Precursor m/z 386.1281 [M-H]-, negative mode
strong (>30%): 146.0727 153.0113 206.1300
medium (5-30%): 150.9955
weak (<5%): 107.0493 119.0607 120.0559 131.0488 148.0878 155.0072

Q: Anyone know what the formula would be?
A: C20H22ClN3O3
Q: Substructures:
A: amide; benzene ring; pyridine; morpholine; aryl chloride
Q: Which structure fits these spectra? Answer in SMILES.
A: CC1CN(c2ccc(NC(=O)C3Cc4cc(Cl)ccc4O3)cn2)CC(C)O1
Q: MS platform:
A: Bruker timsTOF Pro 2
Q: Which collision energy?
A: 40 eV
Q: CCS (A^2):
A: 208.1
